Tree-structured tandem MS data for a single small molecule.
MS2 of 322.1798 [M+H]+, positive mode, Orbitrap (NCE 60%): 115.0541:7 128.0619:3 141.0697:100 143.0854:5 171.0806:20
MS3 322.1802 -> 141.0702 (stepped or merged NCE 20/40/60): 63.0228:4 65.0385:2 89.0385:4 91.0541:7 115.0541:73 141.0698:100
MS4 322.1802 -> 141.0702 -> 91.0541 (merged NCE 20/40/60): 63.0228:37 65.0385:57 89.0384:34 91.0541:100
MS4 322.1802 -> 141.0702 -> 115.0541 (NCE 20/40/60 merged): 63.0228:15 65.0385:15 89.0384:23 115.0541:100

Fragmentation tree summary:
C21H24NO2+ -(C10H15NO2)-> C11H9+ -(C4H2)-> C7H7+
C21H24NO2+ -(C10H15NO2)-> C11H9+ -(C2H2)-> C9H7+
{"formula": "C21H23NO2", "smiles": "COc1ccc(CCNCc2c(OC)ccc3ccccc23)cc1"}
